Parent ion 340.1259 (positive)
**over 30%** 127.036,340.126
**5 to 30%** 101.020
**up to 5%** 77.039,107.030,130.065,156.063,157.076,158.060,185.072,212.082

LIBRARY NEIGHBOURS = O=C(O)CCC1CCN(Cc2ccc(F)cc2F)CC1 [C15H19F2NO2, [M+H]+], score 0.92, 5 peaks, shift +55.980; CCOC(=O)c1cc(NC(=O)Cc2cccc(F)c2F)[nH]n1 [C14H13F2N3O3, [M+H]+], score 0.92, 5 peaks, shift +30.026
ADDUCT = [M+H]+
CANDIDATE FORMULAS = C11H17ClF3N7 (+0.1 ppm), C19H15F2N3O (+0.9 ppm), C13H17F4N3O3 (-5.8 ppm), C18H23Cl2NO (+8.7 ppm), C8H21ClF3N7S (-9.9 ppm); 63 CHNOPSFCl formulas within 10 ppm
FORMULA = C19H15F2N3O
FRAGMENTS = 130.065 C9H8N+; 127.036 C7H5F2+; 107.030 C7H4F+
GROUPS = lactam; tertiary amine; nitrile; benzene ring; pyrrolidine; aryl fluoride
SMILES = c1ccc(CN2CC(C#N)C3(C2)C(=O)Nc2ccccc23)c(F)c1F
INSTRUMENT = Bruker timsTOF Pro 2
COLLISION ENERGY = 20/40/60 eV combined
CCS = 176.5
